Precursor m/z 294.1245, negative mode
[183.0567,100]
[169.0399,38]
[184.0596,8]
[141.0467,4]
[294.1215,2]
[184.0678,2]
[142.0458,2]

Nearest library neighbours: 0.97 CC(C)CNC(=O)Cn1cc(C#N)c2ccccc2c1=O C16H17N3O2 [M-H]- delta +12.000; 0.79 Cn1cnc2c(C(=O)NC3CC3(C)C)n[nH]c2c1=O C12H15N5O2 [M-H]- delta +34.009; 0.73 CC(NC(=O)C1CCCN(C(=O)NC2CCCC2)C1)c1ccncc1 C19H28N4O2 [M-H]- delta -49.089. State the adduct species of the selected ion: [M-H]-. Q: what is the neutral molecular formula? C17H17N3O2. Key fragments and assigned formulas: 183.0567 C11H7N2O-; 169.0399 C10H5N2O-; 141.0467 C9H5N2-. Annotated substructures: amide, nitrile, benzene ring, pyridine. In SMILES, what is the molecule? N#Cc1cn(CC(=O)NC2CCCC2)c(=O)c2ccccc12. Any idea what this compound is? 2-(4-cyano-1-oxo-1,2-dihydroisoquinolin-2-yl)-N-cyclopentylacetamide. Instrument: Bruker timsTOF Pro 2. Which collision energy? 20/40/60 eV combined. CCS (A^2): 196.0.
